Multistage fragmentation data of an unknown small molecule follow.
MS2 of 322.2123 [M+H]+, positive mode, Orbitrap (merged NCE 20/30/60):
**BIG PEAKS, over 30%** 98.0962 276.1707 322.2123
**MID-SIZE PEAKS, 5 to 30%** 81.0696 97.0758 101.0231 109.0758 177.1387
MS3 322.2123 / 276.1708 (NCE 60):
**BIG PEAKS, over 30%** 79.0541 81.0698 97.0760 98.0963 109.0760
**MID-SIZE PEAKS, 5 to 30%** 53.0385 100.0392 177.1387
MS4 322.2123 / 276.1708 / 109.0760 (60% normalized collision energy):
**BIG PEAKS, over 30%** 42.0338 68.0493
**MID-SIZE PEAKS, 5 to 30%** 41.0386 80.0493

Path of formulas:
C17H28N3O3+, minus C2H6O gives C15H22N3O2+, minus C9H13NO2 gives C6H9N2+
Which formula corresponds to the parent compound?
C17H27N3O3
Best-matching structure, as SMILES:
CCOC(=O)CCC(=O)N1CCC(Cn2nc(C)cc2C)CC1
